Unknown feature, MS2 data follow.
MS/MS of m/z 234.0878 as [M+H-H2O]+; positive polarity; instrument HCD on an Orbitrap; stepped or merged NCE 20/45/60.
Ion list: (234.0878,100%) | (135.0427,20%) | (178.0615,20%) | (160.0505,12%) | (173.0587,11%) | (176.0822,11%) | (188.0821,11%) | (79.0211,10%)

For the [M+H-H2O]+ case the neutral comes to 234.0878 + 17.0033 = 251.0911 Da.
My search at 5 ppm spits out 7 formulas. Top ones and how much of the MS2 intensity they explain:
C11H13N3O4 +1.9 ppm, 90%
C8H14FN3O5 -2.6 ppm, 35%
C9H15F2N3OS +2.8 ppm, 21%
Selected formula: C11H13N3O4 (error +1.9 ppm, RDBE 7).
Main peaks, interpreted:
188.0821 C10H10N3O+, loss of CH2O2
178.0615 C8H8N3O2+, loss of C3H4O
176.0822 C9H10N3O+, loss of C2H2O2
160.0505 C8H6N3O+, loss of C3H6O2
135.0427 C6H5N3O+, loss of C5H7O2
Annotated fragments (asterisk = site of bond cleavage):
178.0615 *n1c(=O)cnc2ccc(OC)nc21
Taken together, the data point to beta-lactamase-IN-1 (C11H13N3O4; COc1ccc2ncc(=O)n(C(CO)CO)c2n1).
